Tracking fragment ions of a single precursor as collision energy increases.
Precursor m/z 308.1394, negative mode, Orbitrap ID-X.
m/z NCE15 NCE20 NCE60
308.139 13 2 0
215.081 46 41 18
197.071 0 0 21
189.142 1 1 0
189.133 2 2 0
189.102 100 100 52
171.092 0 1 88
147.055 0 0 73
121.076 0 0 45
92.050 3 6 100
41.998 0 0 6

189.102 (C11H13N2O-) is most intense at low collision energy but is overtaken by 92.050 (C6H6N-) at high collision energy.
- How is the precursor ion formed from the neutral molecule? [M-H]-
- Proposed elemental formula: C18H19N3O2
- Which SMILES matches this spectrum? C(=O)(Nc1ccccc1)Nc1cccc(NC(=O)C2CC2)c1C
- Identify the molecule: N-{3-[(anilinocarbonyl)amino]-2-methylphenyl}cyclopropanecarboxamide
